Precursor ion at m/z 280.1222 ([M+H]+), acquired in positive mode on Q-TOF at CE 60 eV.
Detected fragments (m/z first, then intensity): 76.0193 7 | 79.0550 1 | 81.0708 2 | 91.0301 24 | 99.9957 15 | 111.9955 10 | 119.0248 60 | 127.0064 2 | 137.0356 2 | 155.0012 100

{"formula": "C14H18ClN3O", "groups": "urea; pyridine; pyrrolidine; aryl chloride", "smiles": "O=C(Nc1cncc(Cl)c1)N1CCC2(CCCC2)C1", "name": "N-(5-chloropyridin-3-yl)-2-azaspiro[4.4]nonane-2-carboxamide"}
